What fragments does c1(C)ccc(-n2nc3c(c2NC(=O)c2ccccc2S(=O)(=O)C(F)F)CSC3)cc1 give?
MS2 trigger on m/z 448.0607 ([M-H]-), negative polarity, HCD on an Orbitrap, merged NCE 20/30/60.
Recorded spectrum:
| m/z | rel. int. |
|---|---|
| 52.0187 | 4 |
| 137.0061 | 7 |
| 155.0608 | 5 |
| 169.0401 | 5 |
| 210.0916 | 3 |
| 215.0278 | 6 |
| 288.1139 | 12 |
| 334.1021 | 100 |
| 398.0649 | 14 |
| 448.0617 | 5 |
